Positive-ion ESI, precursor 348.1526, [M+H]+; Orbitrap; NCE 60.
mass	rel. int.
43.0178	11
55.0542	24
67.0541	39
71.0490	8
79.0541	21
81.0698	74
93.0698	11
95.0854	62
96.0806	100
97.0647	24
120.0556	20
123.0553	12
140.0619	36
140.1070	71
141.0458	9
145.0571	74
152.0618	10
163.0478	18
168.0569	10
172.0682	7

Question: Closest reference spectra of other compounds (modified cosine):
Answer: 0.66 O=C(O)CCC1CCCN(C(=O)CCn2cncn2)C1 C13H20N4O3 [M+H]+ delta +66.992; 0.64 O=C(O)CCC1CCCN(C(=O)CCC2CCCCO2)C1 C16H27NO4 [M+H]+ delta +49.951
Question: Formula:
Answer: C15H20F3N3O3
Question: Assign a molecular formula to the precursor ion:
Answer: C15H21F3N3O3+
Question: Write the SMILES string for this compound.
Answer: n1(C)cc(CC(=O)N2CCCC(CCC(=O)O)C2)c(C(F)(F)F)n1
